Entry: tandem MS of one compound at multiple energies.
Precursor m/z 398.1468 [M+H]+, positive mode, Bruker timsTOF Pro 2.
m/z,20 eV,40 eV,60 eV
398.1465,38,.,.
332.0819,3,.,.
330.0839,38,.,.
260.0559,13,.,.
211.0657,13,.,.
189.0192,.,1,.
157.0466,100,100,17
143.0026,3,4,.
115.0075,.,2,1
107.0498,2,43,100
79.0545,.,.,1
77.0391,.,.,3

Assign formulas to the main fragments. 330.0839 C12H14F2N5O2S+, 260.0559 C11H12F2NO2S+, 157.0466 C8H7F2O+. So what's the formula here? C17H21F2N5O2S. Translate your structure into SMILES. CN(Cc1ccc(OC(F)F)cc1)C(=O)CSc1nnnn1C1CCCC1. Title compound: 2-[(1-cyclopentyl-1H-1,2,3,4-tetrazol-5-yl)sulfanyl]-N-{[4-(difluoromethoxy)phenyl]methyl}-N-methylacetamide.
